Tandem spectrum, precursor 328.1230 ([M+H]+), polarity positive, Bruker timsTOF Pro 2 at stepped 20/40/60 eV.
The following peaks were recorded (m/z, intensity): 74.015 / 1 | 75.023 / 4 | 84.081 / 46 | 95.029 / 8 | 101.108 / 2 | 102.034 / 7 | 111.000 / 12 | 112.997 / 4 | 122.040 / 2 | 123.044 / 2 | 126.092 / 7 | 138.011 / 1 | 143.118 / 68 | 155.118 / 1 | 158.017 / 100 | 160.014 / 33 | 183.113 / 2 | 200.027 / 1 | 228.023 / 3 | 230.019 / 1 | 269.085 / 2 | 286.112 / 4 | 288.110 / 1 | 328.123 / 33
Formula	C15H19ClFN3O2
Groups	amide, aniline nitrogen, benzene ring, piperidine, aryl fluoride, aryl chloride
Smiles	CC(=O)NC1CCCN(C(=O)CNc2c(F)cccc2Cl)C1
